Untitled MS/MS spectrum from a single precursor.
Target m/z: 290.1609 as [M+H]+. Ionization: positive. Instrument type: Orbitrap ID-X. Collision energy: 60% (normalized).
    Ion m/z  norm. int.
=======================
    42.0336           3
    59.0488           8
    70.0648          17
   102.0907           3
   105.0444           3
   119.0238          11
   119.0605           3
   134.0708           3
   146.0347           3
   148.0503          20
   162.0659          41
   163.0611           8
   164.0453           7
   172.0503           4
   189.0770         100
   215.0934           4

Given [M+H]+, one obtains M = 290.1609 - 1.0073 = 289.1536 Da.
Within 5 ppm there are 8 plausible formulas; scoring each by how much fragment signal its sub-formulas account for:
C14H27NOS2 +0.8 ppm, 15%
C14H19N5O2 -0.9 ppm, 99%
C9H20ClN9 +2.1 ppm, 84%
C11H20FN5O3 -4.8 ppm, 13%
m/z 59.0488 cannot arise from C9H20ClN9, but from C14H19N5O2 it is readily C3H7O+.
Formula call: C14H19N5O2 | -0.9 ppm | RDBE 8
Proposed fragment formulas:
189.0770 C9H9N4O+, loss of C5H11NO
172.0503 C9H6N3O+, loss of C5H14N2O
163.0611 C7H7N4O+, loss of C7H13NO
148.0503 C7H6N3O+, loss of C7H14N2O
146.0347 C7H4N3O+, loss of C7H16N2O
70.0648 C4H8N+, loss of C10H12N4O2
59.0488 C3H7O+, loss of C11H13N5O
42.0336 C2H4N+, loss of C12H16N4O2
Putative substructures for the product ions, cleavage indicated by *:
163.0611 *N(*)c1nccc2c(=O)[nH]cnc12
148.0503 *c1nccc2c(=O)[nH]cnc12
146.0347 *c1nccc2c(=O)[nH]cnc12
59.0488 *CCOC
Result: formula C14H19N5O2, SMILES COCCN1CCN(c2nccc3c(=O)[nH]cnc23)CC1
